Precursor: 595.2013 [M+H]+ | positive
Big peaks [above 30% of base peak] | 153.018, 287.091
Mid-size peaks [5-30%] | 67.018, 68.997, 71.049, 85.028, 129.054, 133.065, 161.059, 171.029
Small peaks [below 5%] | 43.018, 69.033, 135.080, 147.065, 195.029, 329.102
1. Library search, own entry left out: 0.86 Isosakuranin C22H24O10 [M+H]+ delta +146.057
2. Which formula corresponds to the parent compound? C28H34O14
3. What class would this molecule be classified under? Phenylpropanoids and polyketides / Flavonoids
4. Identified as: Poncirin
5. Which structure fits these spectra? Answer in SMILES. COc1ccc(C2CC(=O)c3c(O)cc(OC4OC(CO)C(O)C(O)C4OC4OC(C)C(O)C(O)C4O)cc3O2)cc1
6. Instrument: Orbitrap ID-X, MSn scans merged into one pseudo-MS2
7. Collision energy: merged NCE 15/20/40/60
